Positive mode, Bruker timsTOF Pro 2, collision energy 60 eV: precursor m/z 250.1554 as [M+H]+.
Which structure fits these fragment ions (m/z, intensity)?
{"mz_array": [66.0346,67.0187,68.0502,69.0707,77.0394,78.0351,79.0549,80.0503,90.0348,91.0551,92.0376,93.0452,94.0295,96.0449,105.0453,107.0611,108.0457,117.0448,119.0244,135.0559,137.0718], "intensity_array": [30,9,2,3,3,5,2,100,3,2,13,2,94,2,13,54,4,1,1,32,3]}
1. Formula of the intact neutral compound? C13H19N3O2
2. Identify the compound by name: 2-[1-(2,4-dimethylpyrimidine-5-carbonyl)azetidin-3-yl]propan-2-ol
3. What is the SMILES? C(C)(C)(O)C1CN(C(=O)c2cnc(C)nc2C)C1
